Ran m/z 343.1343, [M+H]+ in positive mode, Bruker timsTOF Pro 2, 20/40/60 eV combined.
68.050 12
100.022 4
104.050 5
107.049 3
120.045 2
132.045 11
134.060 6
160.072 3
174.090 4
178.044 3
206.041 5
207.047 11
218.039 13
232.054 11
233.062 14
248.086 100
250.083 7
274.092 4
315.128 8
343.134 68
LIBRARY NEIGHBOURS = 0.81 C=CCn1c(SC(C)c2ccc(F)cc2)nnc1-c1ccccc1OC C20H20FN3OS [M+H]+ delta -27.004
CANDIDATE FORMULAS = C13H27O6PS (+1.2 ppm), C16H18N6OS (+2.2 ppm), C21H15FN4 (-3.1 ppm), C20H20ClFN2 (-8.4 ppm); 72 CHNOPSFCl formulas within 10 ppm
FORMULA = C16H18N6OS
SMILES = C=CCn1c(SCc2cn(C)nn2)nnc1-c1ccccc1OC
